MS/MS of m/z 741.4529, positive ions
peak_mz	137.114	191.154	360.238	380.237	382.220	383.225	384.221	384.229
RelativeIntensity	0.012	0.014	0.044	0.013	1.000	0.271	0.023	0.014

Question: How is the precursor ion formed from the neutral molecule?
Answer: [2M+Na]+
Question: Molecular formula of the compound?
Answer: C19H29N5O2
Question: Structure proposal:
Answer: Cc1n[nH]nc1C(=O)N1CCCC2C(NC(=O)CC3(C)CC3)C(C)(C)C21
Question: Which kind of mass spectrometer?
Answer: Bruker timsTOF Pro 2
Question: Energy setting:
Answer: 20/40/60 eV combined
